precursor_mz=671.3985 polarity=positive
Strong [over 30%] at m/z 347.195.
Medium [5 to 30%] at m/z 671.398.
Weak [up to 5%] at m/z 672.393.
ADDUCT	[2M+Na]+
FORMULA	C17H28N2O4
FRAGMENTS	347.195 C17H28N2NaO4+
INSTRUMENT	Bruker timsTOF Pro 2
COLLISION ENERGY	20 eV
CCS	278.2
